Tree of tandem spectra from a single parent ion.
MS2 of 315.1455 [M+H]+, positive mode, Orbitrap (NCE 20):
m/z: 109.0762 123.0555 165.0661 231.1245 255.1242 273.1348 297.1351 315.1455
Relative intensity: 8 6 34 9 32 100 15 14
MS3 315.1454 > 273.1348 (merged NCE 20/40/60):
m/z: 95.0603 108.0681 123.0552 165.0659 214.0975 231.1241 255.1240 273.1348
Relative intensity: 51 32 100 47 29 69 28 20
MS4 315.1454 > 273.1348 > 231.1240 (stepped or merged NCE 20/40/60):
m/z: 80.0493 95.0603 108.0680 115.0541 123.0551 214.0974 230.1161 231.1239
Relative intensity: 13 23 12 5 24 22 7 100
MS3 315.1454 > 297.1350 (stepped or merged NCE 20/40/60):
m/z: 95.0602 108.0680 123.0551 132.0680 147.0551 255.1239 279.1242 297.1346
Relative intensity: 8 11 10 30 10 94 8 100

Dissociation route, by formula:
C16H19N4O3+ -(C2H2O)-> C14H17N4O2+ -(C2H2O)-> C12H15N4O+
C16H19N4O3+ -(H2O)-> C16H17N4O2+
What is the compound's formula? C16H18N4O3. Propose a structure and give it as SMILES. CC(=O)Nc1ccc(Oc2ccc(NC(C)=O)c(N)c2)cc1N.
